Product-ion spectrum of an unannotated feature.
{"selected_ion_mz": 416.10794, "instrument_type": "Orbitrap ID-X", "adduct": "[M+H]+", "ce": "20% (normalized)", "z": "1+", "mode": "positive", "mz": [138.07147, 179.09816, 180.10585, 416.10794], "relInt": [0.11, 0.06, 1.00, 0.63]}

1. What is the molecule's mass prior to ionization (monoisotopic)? 415.1002
2. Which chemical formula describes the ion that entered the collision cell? C20H19FN3O4S+
3. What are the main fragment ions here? 179.09816 C10H12FN2+, 138.07147 C8H9FN+
4. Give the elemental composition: C20H18FN3O4S
5. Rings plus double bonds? 13
6. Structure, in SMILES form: O=S(=O)(c1ccc2c(c1)-c1oncc1CO2)N1CCN(c2ccc(F)cc2)CC1
7. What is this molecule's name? 1-{4H-CHROMENO[3,4-D][1,2]OXAZOLE-8-SULFONYL}-4-(4-FLUOROPHENYL)PIPERAZINE
